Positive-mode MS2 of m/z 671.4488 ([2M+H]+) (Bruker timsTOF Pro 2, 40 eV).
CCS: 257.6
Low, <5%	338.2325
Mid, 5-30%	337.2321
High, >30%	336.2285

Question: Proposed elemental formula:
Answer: C18H29N3O3
